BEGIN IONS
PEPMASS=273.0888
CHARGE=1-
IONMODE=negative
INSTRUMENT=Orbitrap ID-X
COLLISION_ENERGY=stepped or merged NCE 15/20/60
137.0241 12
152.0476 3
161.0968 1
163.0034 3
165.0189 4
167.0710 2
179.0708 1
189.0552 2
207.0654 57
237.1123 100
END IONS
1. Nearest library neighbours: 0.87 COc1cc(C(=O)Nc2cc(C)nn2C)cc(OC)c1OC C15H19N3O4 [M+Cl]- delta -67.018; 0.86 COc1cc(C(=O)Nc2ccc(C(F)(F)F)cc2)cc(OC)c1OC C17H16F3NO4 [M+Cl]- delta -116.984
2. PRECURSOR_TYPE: [M+Cl]-
3. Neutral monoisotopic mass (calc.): 238.1205
4. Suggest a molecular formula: C13H18O4
5. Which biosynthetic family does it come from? Polyketides; Phloroglucinols; Acyl phloroglucinols
6. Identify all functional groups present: ketone, phenol, methoxy, benzene ring
7. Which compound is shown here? Deoxyphomalone
8. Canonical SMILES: CCCC(=O)c1c(OC)cc(O)c(CC)c1O
